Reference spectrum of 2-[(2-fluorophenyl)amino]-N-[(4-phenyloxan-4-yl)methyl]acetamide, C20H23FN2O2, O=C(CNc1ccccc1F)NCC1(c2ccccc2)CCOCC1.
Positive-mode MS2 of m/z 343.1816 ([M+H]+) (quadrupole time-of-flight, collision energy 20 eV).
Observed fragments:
#Product m/z	rel_int	Ion
343.1822	999	C20H24FN2O2+
192.1390	694
175.1126	120
169.0778	84	C8H10FN2O+
157.1017	153	C12H13+
131.0862	22
129.0704	135	C10H9+
124.0563	750	C7H7FN+
Ion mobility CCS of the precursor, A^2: 183.8
